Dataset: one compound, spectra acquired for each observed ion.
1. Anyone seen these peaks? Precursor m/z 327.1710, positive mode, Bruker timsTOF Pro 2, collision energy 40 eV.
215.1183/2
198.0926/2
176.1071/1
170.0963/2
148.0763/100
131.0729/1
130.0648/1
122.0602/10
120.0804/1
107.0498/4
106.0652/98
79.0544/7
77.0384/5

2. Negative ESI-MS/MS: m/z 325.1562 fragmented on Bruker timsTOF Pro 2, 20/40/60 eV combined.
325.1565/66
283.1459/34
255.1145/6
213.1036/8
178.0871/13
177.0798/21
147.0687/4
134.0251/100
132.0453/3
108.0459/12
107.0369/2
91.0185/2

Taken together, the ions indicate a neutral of 326.1637 from 327.1710 as [M+H]+; 326.1635 from 325.1562 as [M-H]-.
What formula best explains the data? C19H22N2O3. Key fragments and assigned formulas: from the [M+H]+ precursor, 148.0763 C9H10NO+; 122.0602 C7H8NO+; 106.0652 C7H8N+; 79.0544 C6H7+; 77.0384 C6H5+. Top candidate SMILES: C(Oc1cccc(NC(=O)C(C)C)c1)c1cccc(NC(C)=O)c1. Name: N-{3-[(3-acetamidophenyl)methoxy]phenyl}-2-methylpropanamide.
